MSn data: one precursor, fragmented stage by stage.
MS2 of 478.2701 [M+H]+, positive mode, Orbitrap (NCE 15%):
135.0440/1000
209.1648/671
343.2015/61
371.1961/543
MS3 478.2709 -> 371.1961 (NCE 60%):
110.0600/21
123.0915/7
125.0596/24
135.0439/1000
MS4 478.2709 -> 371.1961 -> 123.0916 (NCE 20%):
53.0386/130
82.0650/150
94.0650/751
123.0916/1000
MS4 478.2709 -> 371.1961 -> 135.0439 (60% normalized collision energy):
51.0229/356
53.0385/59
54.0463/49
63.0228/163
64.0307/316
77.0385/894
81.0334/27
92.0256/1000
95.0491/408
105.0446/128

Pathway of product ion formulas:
C28H36N3O4+ -(C7H9N)-> C21H27N2O4+ -(C14H16O4)-> C7H11N2+
C28H36N3O4+ -(C7H9N)-> C21H27N2O4+ -(C13H20N2O2)-> C8H7O2+
1. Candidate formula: C28H35N3O4
2. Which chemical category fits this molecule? Benzene and substituted derivatives / Benzoic acids and derivatives
3. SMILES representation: COc1ccc(C(=O)N(C2CCCC2)C2(C(=O)NCc3ccccc3)CCN(C(C)=O)CC2)cc1
4. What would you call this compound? 1-ACETYL-N-BENZYL-4-(N-CYCLOPENTYL4-METHOXYBENZAMIDO)PIPERIDINE-4-CARBOXAMIDE
